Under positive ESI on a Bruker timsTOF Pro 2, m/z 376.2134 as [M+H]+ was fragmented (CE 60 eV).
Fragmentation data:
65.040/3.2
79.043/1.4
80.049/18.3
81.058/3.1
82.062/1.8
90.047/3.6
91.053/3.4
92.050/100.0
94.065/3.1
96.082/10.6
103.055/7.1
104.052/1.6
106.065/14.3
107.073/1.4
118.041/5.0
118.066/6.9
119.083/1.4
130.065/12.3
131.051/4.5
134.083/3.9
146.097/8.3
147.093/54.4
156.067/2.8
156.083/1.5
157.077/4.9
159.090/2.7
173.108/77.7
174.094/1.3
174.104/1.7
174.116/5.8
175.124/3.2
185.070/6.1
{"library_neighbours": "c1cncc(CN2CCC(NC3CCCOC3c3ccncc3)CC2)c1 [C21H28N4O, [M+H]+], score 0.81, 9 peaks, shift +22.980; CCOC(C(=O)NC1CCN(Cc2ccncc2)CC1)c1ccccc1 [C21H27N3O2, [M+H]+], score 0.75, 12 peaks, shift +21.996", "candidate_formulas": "C22H25N5O (+0.6 ppm), C16H32F3NO3S (+1.7 ppm), C18H31ClFN3O2 (-7.4 ppm), C16H29F4NO4 (+7.6 ppm); 44 CHNOPSFCl formulas within 10 ppm", "formula": "C22H25N5O", "smiles": "O=C(NC1CCN(Cc2ccncc2)CC1)c1ccc(Cn2ccnc2)cc1"}
